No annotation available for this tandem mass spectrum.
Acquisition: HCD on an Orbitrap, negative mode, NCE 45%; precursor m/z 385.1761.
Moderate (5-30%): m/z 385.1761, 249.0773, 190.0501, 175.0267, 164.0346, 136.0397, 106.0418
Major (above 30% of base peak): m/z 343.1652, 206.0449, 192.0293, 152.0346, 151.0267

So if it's [M-H]-, the molecule itself is 385.1761 + 1.0073 = 386.1834 Da.
40 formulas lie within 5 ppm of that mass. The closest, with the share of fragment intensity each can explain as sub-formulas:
C16H27ClN6O3 +0.2 ppm, 97%
C15H27N6O4P +0.6 ppm, 97%
C19H28F2N2O2S -1.5 ppm, 97%
C14H23FN8O4 +1.9 ppm, 97%
C21H26N2O5 -2.1 ppm, 97%
Parsimony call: C21H26N2O5 (-2.1 ppm, RDBE 10) beats C16H27ClN6O3, which covers the fragments equally but needs more heteroatom kinds.
MS2 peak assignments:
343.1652 C19H23N2O4-, loss of C2H2O
206.0449 C10H8NO4-, loss of C11H17NO
192.0293 C9H6NO4-, loss of C12H19NO
152.0346 C7H6NO3-, loss of C14H19NO2
151.0267 C7H5NO3-, loss of C14H20NO2
Molecule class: Benzoxazines / Benzoxazinones
What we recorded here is Olodaterol, with formula C21H26N2O5 and SMILES COc1ccc(CC(C)(C)NCC(O)c2cc(O)cc3c2OCC(=O)N3)cc1.
